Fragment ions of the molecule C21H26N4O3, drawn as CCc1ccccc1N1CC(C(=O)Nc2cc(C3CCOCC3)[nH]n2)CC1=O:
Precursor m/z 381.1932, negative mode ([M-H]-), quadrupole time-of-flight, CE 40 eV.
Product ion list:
m/z (Th): 136.088; 166.098; 174.099; 192.078; 202.091; 204.115; 214.087; 220.110; 234.124; 248.105; 260.105
abundance: 8; 14; 8; 9; 5; 14; 7; 24; 6; 100; 17
